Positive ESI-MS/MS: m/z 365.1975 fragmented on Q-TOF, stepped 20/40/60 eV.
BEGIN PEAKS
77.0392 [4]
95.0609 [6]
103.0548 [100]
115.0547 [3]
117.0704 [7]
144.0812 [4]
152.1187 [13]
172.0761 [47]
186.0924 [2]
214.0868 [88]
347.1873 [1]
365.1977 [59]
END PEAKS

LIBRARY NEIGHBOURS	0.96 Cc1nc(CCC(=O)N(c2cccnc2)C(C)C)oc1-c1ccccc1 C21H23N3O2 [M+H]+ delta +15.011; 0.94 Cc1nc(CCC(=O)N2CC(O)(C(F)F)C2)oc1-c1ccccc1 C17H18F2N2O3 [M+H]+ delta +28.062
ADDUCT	[M+H]+
NEUTRAL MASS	364.1899
FORMULA	C21H24N4O2
FRAGMENTS	214.0868 C13H12NO2+; 172.0761 C11H10NO+; 152.1187 C8H14N3+; 144.0812 C10H10N+; 95.0609 C5H7N2+; 77.0392 C6H5+
DIAGNOSTIC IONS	77.0392 = phenyl
RDBE	12
GROUPS	amide, tertiary amine, benzene ring, pyridine
SMILES	Cc1nc(CCC(=O)Nc2cc(CN(C)C)ccn2)oc1-c1ccccc1
